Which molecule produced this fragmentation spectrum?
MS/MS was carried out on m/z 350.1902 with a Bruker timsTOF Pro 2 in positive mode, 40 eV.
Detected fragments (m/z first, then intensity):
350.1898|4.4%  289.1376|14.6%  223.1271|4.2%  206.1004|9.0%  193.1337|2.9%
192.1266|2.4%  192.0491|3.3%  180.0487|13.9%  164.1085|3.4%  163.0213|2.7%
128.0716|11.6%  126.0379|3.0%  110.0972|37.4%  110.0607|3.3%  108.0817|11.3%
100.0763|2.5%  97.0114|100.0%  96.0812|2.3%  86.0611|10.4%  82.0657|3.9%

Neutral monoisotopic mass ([M+H]+): 350.1902 - 1.0073 = 349.1829 Da
Filtering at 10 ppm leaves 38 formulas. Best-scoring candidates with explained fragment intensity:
C18H27N3O2S +1.5 ppm, 100%
C15H28FN3O3S -1.8 ppm, 82%
C11H24FN9OS +5.9 ppm, 94%
C18H27N3O2S explains m/z 128.0716 as C6H10NO2+, a fragment for which C11H24FN9OS has no subformula.
Final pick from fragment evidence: C18H27N3O2S, at +1.5 ppm, RDBE 7.
Fragment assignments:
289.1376 C16H21N2OS+, loss of C2H7NO
180.0487 C9H10NOS+, loss of C9H18N2O
128.0716 C6H10NO2+, loss of C12H18N2S
110.0972 C7H12N+, loss of C11H16N2O2S
97.0114 C5H5S+, loss of C13H23N3O2
With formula C18H27N3O2S, the structure that explains the spectrum is C1COC(CC(=O)N(Cc2ccsc2)C2CC23CCNCC3)CN1.
